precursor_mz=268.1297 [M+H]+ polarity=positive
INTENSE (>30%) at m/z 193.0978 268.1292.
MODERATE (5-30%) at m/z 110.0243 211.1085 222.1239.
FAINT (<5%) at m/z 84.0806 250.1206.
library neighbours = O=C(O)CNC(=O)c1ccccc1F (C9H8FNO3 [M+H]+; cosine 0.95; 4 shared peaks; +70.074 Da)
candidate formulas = C12H17N3O4 (+1.9 ppm), C13H13N7 (-3.1 ppm), C10H22FN3S2 (-5.6 ppm); 16 CHNOPSFCl formulas within 10 ppm
formula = C12H17N3O4
precursor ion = C12H18N3O4+
fragments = 222.1239 C11H16N3O2+, 193.0978 C10H13N2O2+
groups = carboxylic acid, amide, pyrimidine
smiles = Cc1nc(C(C)(C)C)[nH]c(=O)c1C(=O)NCC(=O)O
instrument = Bruker timsTOF Pro 2
collision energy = 20 eV
ccs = 163.9
